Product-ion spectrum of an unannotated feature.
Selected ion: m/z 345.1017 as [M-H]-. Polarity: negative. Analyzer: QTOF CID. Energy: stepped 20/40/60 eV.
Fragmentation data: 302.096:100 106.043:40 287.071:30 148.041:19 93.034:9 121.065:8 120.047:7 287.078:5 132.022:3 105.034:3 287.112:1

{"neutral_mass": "346.1084", "precursor_ion": "C18H18ClN2O3-", "fragments": "302.096 C17H17ClNO2-; 287.071 C16H14ClNO2-; 148.041 C8H6NO2-", "neutral_losses": "CHNO (isocyanic acid) to 302.096", "formula": "C18H19ClN2O3", "rdbe": "10", "groups": "amide, methoxy, benzene ring, aryl chloride", "smiles": "COc1ccc(CC(=O)NC(C)(C(N)=O)c2cccc(Cl)c2)cc1", "name": "2-(3-chlorophenyl)-2-[2-(4-methoxyphenyl)acetamido]propanamide"}
